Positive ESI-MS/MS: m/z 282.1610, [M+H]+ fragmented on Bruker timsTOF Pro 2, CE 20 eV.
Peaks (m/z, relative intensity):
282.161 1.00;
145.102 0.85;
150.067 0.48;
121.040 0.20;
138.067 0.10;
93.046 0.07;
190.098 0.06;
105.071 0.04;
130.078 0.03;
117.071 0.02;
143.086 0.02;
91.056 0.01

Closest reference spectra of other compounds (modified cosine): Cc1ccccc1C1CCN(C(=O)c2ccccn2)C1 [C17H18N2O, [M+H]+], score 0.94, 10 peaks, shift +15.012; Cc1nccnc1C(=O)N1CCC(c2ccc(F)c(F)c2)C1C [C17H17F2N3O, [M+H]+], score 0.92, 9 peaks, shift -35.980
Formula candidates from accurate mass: C9H21ClFN7 (+2.2 ppm), C17H19N3O (+3.2 ppm), C11H21F2N3O3 (-4.9 ppm), C9H23N5O3S (+5.6 ppm); 14 CHNOPSFCl formulas within 10 ppm
What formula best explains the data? C17H19N3O
The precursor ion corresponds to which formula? C17H20N3O+
Q: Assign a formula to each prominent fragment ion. 150.067 C7H8N3O+; 145.102 C11H13+; 121.040 C6H5N2O+
Proposed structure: Cc1cnc(C(=O)N2CCC(c3ccccc3C)C2)cn1
